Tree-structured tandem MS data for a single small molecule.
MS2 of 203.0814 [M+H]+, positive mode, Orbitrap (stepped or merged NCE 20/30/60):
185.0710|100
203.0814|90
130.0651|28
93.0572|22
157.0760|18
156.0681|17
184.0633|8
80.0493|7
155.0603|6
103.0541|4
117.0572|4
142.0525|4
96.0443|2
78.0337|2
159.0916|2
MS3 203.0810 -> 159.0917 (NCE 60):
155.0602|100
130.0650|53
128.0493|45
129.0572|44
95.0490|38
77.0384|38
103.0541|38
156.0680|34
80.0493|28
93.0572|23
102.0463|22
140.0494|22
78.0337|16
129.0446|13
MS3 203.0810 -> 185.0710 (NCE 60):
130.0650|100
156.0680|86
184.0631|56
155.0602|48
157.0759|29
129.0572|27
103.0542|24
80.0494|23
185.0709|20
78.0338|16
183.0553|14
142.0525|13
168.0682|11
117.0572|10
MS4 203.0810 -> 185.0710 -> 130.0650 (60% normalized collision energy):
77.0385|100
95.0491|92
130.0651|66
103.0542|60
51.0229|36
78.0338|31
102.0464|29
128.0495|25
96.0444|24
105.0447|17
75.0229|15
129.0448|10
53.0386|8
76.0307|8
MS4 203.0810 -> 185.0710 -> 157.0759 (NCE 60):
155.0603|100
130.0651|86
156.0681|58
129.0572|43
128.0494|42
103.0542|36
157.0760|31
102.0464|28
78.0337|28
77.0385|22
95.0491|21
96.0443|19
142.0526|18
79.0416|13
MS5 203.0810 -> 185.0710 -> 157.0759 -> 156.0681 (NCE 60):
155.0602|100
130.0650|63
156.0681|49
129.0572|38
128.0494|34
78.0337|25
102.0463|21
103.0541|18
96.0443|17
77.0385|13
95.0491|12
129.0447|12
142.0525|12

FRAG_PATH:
C11H11N2O2+ -(CO2)-> C10H11N2+
C11H11N2O2+ -(H2O)-> C11H9N2O+ -(C2HNO)-> C9H8N+
C11H11N2O2+ -(H2O)-> C11H9N2O+ -(CO)-> C10H9N2+ -(H)-> C10H8N2+
Identify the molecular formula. C11H10N2O2
Suggested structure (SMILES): O=C(O)c1cccn1Cc1ccncc1
Give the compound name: 1-(pyridin-4-ylmethyl)-1H-pyrrole-2-carboxylic acid
